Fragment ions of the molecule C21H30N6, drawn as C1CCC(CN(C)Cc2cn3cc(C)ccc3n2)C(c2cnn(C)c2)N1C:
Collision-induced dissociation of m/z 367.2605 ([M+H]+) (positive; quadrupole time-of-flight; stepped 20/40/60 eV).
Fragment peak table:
strong (>30%): 145.0770 [C9H9N2+] 188.1189 [C11H14N3+]
medium (5-30%): 367.2607 [C21H31N6+] 119.0614 [C7H7N2+]
weak (<5%): 192.1500 [C11H18N3+]
